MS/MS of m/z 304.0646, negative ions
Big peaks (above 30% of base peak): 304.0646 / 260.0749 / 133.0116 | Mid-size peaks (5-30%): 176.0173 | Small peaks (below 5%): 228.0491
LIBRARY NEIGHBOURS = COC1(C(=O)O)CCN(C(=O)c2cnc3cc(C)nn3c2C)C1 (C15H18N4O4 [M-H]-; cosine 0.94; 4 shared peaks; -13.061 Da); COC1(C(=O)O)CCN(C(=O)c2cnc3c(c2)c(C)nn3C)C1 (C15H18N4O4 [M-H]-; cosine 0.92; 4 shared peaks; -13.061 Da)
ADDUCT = [M-H]-
NEUTRAL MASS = 305.0722
CANDIDATE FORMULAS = C15H15NO4S (-1.0 ppm), C9H21Cl2N3O2S (-4.2 ppm), C8H20NO7PS (+6.8 ppm); 52 CHNOPSFCl formulas within 10 ppm
FORMULA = C15H15NO4S
FRAGMENTS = 260.0749 C14H14NO2S-; 176.0173 C9H6NOS-; 133.0116 C8H5S-
NEUTRAL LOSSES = CO2 (carbon dioxide) to 260.0749
SMILES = COC1(C(=O)O)CCN(C(=O)c2csc3ccccc23)C1
INSTRUMENT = Bruker timsTOF Pro 2
COLLISION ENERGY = 20 eV
CCS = 250.9
